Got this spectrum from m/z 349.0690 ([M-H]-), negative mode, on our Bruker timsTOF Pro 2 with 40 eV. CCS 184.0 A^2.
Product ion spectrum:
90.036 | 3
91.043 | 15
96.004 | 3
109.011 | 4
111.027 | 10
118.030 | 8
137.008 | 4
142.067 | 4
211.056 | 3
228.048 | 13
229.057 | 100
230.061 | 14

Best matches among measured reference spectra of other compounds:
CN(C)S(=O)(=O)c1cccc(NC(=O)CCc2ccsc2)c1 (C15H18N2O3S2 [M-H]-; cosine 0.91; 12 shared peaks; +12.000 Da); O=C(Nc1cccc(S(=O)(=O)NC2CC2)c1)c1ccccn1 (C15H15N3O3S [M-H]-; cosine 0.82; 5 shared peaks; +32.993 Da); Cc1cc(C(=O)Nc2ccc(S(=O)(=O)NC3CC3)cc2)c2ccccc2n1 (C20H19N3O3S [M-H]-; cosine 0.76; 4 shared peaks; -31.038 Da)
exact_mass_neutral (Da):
350.0759
Molecular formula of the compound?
C16H18N2O3S2
Top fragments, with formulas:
229.057 C13H11NOS-; 228.048 C13H10NOS-; 91.043 C6H5N-
SMILES:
O=C(CCc1ccsc1)Nc1cccc(S(=O)(=O)NC2CC2)c1
